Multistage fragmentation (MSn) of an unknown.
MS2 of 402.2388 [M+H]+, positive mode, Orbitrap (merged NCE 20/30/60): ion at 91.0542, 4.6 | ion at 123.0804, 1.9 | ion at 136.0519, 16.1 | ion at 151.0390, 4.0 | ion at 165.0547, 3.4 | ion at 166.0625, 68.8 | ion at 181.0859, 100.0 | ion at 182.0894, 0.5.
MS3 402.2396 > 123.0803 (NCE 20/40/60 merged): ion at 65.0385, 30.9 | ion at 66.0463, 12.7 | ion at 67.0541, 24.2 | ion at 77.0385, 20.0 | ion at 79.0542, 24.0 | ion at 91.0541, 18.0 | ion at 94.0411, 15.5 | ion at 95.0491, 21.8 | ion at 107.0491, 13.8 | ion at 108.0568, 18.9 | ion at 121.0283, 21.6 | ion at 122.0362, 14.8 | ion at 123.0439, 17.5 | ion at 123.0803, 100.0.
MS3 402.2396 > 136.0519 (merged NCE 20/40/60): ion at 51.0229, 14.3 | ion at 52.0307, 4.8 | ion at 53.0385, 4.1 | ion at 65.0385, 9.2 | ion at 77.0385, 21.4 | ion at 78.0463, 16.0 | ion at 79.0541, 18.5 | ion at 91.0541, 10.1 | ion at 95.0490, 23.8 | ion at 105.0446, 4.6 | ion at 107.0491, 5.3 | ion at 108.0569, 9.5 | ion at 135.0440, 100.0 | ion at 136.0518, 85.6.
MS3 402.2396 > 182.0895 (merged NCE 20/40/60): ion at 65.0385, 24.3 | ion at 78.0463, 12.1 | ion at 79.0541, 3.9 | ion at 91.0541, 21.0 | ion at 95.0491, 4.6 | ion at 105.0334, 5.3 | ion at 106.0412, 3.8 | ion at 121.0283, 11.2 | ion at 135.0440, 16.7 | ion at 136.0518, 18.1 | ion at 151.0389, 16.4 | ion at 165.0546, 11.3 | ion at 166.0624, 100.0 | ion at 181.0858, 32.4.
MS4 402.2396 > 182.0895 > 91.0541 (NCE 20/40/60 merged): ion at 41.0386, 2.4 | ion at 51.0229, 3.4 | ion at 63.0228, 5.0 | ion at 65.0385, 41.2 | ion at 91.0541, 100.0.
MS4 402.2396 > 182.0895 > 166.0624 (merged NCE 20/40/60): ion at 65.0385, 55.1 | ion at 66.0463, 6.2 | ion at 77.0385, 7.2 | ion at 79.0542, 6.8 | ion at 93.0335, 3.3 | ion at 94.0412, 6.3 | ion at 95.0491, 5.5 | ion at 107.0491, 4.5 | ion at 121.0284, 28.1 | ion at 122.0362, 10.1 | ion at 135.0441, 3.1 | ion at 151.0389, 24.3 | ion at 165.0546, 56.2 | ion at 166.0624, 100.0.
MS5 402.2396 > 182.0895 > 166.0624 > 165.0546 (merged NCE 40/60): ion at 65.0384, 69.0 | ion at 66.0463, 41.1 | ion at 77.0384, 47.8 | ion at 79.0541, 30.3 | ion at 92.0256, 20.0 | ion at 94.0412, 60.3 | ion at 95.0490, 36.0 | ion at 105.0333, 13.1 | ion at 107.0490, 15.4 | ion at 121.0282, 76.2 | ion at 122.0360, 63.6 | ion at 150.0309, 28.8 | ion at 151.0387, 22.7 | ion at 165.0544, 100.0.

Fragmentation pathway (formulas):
C22H32N3O4+ -(C14H21N3O3)-> C8H11O+
C22H32N3O4+ -(C14H24N3O2)-> C8H8O2+
Question: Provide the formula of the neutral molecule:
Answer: C22H31N3O4
Question: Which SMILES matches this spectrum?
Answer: COc1ccc(CN2CCN(C(=O)Cn3c(C)ccc3C)CC2)c(OC)c1OC
